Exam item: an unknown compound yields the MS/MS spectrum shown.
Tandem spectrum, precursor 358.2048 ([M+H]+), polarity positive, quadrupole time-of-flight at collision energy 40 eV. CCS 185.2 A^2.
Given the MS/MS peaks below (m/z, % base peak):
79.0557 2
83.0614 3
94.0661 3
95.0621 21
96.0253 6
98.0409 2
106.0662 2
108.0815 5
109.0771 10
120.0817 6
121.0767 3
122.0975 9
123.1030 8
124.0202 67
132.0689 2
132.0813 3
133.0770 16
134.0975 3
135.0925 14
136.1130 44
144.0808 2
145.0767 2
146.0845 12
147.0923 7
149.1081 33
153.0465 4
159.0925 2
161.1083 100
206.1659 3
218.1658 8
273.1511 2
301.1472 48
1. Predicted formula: C19H24FN5O
2. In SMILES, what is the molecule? Cn1nccc1C1C(CNC(=O)c2ccncc2F)CCCN1C1CC1
